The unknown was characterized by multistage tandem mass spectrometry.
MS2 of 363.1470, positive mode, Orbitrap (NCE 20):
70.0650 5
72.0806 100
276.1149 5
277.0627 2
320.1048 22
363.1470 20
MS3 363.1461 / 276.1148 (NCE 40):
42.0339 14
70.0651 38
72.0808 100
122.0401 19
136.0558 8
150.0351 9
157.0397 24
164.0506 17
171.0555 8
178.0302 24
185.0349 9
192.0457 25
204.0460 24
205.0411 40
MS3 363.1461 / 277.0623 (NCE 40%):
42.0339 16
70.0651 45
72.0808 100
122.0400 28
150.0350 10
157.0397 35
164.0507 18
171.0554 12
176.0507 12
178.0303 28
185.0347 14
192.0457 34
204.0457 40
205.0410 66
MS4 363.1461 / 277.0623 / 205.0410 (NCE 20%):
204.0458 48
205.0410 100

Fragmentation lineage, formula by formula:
C17H20FN4O4+, minus C3H5NO2 gives C14H15FN3O2+
C17H20FN4O4+, minus C4H10N2 gives C13H10FN2O4+, minus C3H4O2 gives C10H6FN2O2+
Which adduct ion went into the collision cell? [M+H]+
What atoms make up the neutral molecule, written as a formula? C17H19FN4O4
Any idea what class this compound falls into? Organoheterocyclic compounds > Quinolines and derivatives > Quinoline carboxylic acids
What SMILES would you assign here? CN1CCN(c2c(F)cc3c(=O)c(C(=O)O)cn4c3c2OCN4C)CC1
Which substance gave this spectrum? Marbofloxacin
